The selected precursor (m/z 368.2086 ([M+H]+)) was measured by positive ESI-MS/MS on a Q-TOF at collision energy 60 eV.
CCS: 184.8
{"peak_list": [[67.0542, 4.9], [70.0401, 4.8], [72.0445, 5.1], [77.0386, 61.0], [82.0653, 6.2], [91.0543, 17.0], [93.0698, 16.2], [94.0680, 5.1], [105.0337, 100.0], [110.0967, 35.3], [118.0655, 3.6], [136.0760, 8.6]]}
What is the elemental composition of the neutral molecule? C20H25N5O2. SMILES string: CN(C(=O)c1ccccc1)C1CC2CCC(C1)N2C(=O)CCn1cncn1. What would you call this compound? N-methyl-N-{8-[3-(1H-1,2,4-triazol-1-yl)propanoyl]-8-azabicyclo[3.2.1]octan-3-yl}benzamide.
